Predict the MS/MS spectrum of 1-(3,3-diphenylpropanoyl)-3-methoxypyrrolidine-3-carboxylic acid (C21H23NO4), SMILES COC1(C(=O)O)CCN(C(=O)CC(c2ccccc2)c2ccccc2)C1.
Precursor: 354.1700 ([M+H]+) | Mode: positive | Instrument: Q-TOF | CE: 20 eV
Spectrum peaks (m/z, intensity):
# > 30 %
354.1708 167.0861 146.0818
# 5–30 %
172.0610 100.0763
